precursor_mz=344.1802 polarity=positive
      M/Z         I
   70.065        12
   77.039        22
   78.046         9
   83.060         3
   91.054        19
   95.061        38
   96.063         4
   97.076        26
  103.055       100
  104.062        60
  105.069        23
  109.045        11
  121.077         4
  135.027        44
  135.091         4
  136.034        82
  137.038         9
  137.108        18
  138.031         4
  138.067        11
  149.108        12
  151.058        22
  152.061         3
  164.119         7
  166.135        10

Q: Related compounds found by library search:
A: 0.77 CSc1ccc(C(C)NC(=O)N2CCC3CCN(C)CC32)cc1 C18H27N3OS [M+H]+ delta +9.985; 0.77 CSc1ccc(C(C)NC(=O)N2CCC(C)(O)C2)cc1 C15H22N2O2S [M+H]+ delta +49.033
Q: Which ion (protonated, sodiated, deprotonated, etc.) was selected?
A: [M+H]+
Q: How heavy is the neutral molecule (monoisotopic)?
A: 343.1718
Q: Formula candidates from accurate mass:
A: C19H25N3OS (+3.2 ppm), C17H27FNO3P (+4.9 ppm), C11H29N5O3S2 (+5.1 ppm), C12H22FN9S (+7.7 ppm); 43 CHNOPSFCl formulas within 10 ppm
Q: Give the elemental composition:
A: C19H25N3OS
Q: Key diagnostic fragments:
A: 91.054 = benzyl/tropylium, 77.039 = phenyl
Q: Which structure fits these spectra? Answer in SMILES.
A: CSCC(C(=O)N1CCCC(c2cc(C)[nH]n2)C1)c1ccccc1
Q: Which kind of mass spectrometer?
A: Bruker timsTOF Pro 2
Q: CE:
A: 60 eV
Q: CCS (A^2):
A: 179.2
